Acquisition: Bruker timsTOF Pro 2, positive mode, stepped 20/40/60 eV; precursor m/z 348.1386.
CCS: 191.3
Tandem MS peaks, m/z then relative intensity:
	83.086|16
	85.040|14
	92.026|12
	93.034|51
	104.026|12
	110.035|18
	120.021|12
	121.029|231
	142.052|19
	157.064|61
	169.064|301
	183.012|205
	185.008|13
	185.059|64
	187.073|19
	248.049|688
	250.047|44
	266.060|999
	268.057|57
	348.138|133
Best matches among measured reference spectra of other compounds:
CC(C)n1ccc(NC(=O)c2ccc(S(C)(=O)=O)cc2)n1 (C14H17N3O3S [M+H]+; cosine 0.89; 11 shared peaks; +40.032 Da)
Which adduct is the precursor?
[M+H]+
Anyone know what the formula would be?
C17H21N3O3S
Structure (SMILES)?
CS(=O)(=O)c1ccc(C(=O)Nc2ccnn2C2CCCCC2)cc1
